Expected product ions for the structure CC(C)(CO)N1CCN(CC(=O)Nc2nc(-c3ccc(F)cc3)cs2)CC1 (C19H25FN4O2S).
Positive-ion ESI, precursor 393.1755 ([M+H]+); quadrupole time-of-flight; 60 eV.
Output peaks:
70.0661:27[C4H8N+] 83.0614:3[C4H7N2+] 84.0690:15[C4H8N2+] 98.0843:3[C5H10N2+] 99.0923:100[C5H11N2+] 109.0458:2[C7H6F+] 153.0170:3 171.1497:3[C9H19N2O+] 195.0392:18[C9H8FN2S+]
CCS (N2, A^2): 201.0
